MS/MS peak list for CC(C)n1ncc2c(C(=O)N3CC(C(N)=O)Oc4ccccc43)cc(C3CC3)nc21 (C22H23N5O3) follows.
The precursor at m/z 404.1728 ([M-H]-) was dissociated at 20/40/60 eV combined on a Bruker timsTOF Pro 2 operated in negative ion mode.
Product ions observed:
m=108.048;h=19
m=116.049;h=9
m=132.048;h=16
m=134.060;h=13
m=160.040;h=25
m=178.051;h=11
m=200.084;h=7
m=200.121;h=14
m=242.129;h=69
m=242.138;h=14
m=243.125;h=9
m=404.171;h=100
